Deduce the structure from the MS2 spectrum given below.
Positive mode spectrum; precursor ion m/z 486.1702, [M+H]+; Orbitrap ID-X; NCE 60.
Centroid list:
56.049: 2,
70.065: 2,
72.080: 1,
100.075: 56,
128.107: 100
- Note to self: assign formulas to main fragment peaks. 128.107 C7H14NO+; 100.075 C5H10NO+
- Single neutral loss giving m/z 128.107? C17H12ClFN4O2
- What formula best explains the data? C24H25ClFN5O3
- What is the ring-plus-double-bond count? 14
- Is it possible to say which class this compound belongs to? Diazanaphthalenes / Benzodiazines
- Any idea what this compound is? Canertinib
- Propose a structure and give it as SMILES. C(COc1cc2ncnc(Nc3ccc(F)c(Cl)c3)c2cc1NC(=O)C=C)CN1CCOCC1
